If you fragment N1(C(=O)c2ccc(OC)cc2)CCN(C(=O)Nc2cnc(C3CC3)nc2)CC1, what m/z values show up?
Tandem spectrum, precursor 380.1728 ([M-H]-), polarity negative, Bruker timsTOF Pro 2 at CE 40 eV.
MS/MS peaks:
107.050 = 13 C7H7O-,
111.056 = 3 C5H7N2O-,
120.021 = 3 C5H2N3O-,
134.072 = 5 C7H8N3-,
148.040 = 12 C8H6NO2-,
149.047 = 7 C6H5N4O-,
150.056 = 46 C8H8NO2-,
160.048 = 2,
162.055 = 6 C9H8NO2-,
176.072 = 5 C10H10NO2-,
219.114 = 100 C12H15N2O2-
Collision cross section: 207.3
